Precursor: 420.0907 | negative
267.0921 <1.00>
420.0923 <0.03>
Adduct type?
[M-H]-
Which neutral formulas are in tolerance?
C18H20ClN5O3S (+1.0 ppm), C14H18F6N3O3P (-2.4 ppm), C12H22ClF2N5O5S (-4.4 ppm); 111 CHNOPSFCl formulas within 5 ppm
What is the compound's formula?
C18H20ClN5O3S
Fragment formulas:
267.0921 C11H15N4O2S-
Putative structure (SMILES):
NC(=O)C1CCN(C(=O)Cc2csc(NC(=O)Nc3ccc(Cl)cc3)n2)CC1
Common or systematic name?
1-[2-(2-{[(4-CHLOROPHENYL)CARBAMOYL]AMINO}-1,3-THIAZOL-4-YL)ACETYL]PIPERIDINE-4-CARBOXAMIDE
Which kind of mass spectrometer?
Orbitrap ID-X
Collision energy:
NCE 15
